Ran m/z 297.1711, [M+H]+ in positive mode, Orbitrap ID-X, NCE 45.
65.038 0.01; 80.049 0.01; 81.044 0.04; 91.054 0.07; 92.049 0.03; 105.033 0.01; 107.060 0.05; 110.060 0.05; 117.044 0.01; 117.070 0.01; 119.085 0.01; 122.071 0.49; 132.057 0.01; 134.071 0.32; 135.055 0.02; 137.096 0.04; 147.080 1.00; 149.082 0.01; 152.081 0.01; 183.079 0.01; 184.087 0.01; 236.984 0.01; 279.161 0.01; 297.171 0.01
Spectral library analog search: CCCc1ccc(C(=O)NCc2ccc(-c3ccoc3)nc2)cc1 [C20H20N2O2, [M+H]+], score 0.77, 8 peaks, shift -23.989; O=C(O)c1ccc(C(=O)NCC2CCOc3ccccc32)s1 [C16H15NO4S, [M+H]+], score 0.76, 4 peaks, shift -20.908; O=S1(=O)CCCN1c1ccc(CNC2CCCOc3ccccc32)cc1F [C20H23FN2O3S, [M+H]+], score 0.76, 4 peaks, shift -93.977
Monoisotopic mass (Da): 296.1637
Which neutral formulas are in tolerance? C17H20N4O (+0.4 ppm), C13H25FO6 (+1.0 ppm), C17H28S2 (+2.0 ppm), C9H24N6O3S (+2.6 ppm), C14H21FN4O2 (-3.5 ppm); 9 CHNOPSFCl formulas within 5 ppm
Suggest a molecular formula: C17H20N4O
Structurally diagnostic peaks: 91.054 = benzyl/tropylium
Write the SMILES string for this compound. CC(C)c1ccc(C(=O)N2CCc3nc(N)ncc3C2)cc1
